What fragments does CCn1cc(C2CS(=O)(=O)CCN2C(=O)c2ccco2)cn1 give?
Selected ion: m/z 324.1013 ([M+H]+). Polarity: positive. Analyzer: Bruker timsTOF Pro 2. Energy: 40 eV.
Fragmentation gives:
94.0533 = 6
95.0133 = 100
121.0767 = 5
122.0844 = 5
123.0920 = 4
138.0555 = 11
185.0383 = 3
324.1006 = 3
